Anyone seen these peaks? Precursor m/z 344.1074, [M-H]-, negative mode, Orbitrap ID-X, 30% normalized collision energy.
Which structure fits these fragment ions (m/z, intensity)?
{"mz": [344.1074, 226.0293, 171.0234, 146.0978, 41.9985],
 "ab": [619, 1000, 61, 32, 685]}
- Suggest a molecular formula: C17H19N3O3S
- Label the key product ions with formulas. 226.0293 C8H8N3O3S-, 171.0234 C6H7N2O2S-, 146.0978 C10H12N-, 41.9985 CNO-
- Which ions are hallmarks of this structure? 41.9985 = cyanate
- Does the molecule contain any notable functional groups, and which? sulfone; urea; benzene ring; pyridine
- Proposed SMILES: CC1(c2ccccc2)CN(C(=O)Nc2ccc(S(C)(=O)=O)cn2)C1
